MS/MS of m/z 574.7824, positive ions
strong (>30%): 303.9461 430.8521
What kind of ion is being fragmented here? [M+NH4]+. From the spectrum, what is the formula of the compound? C9H6I3NO3. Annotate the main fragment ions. 430.8521 C9H7I2NO3+, 303.9461 C9H7INO3+. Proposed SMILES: CC(=O)Nc1c(I)cc(I)c(C(=O)O)c1I. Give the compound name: Acetrizoic acid. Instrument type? Orbitrap ID-X. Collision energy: 15% (normalized).
